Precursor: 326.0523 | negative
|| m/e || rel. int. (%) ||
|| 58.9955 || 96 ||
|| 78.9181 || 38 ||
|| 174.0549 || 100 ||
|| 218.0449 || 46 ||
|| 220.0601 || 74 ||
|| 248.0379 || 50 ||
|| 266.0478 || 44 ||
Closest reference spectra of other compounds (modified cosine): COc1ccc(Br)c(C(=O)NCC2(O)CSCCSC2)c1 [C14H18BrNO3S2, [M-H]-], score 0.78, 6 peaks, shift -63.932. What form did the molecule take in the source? [M-H]-. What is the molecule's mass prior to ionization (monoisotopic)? 327.0599. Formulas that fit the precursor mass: C14H17NO4S2 (-1.0 ppm), C9H9F4N5O4 (+1.6 ppm), C8H18N5O3PS2 (+2.2 ppm), C7H14F5N5S2 (-4.6 ppm), C6H17Cl2F2N7S (-4.7 ppm); 35 CHNOPSFCl formulas within 5 ppm. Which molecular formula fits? C14H17NO4S2. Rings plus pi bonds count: 7. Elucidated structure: N(CC1(O)CSCCSC1)C(=O)c1ccc2c(c1)OCO2. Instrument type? Orbitrap ID-X. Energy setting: 30% (normalized).
